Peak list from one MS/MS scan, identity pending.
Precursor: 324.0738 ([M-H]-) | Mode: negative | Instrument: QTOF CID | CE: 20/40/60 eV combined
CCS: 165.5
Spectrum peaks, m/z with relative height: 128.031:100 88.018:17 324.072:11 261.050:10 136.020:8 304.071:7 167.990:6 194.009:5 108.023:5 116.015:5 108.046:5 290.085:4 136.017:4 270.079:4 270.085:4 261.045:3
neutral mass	325.0809
fragments	194.009 C9H5FNOS-; 136.020 C7H3FNO-; 128.031 C6H4F2N-; 116.015 C7H2NO-; 88.018 C6H2N-
formula	C13H13F2N5OS
smiles	Fc1cc(F)ccc1NC(=O)CSCc1nnnn1C1CC1
